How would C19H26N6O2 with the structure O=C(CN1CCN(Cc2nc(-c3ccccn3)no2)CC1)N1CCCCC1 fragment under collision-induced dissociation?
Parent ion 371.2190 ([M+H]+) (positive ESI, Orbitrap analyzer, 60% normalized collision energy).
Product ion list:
pk 56.0493 3 C3H6N+; pk 68.0492 3 C4H6N+; pk 70.0649 11 C4H8N+; pk 82.0649 9 C5H8N+; pk 83.0601 7 C4H7N2+; pk 84.0806 7 C5H10N+; pk 86.0962 5 C5H12N+; pk 96.0442 3 C5H6NO+; pk 97.0759 11 C5H9N2+; pk 98.0837 46 C5H10N2+; pk 98.0960 16 C6H12N+; pk 110.0600 3 C6H8NO+; pk 111.0915 100 C6H11N2+; pk 113.1072 6 C6H13N2+; pk 139.0866 6 C7H11N2O+; pk 167.1181 6 C9H15N2O+
